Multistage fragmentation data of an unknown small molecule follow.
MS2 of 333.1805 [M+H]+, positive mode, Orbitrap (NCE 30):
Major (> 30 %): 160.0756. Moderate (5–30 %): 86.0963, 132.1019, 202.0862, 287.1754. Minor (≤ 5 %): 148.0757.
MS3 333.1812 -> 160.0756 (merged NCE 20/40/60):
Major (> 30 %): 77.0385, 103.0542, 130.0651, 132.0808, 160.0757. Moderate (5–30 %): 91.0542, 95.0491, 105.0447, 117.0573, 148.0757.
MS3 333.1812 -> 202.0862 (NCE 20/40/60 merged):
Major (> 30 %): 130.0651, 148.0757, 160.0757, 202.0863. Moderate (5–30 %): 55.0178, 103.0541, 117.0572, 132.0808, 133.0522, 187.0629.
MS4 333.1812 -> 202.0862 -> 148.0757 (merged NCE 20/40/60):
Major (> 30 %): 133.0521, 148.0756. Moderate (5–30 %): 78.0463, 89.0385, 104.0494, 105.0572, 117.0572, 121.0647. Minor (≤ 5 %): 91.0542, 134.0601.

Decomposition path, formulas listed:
C18H25N2O4+ -(C8H15NO3)-> C10H10NO+
C18H25N2O4+ -(C6H13NO2)-> C12H12NO2+ -(C3H2O)-> C9H10NO+
Formula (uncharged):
C18H24N2O4
Superclass/class:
Carboxylic acids and derivatives / Amino acids, peptides, and analogues
Structure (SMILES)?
C(Cn1ccc2cccc(OC)c21)C(=O)NC(CC(C)C)C(=O)O
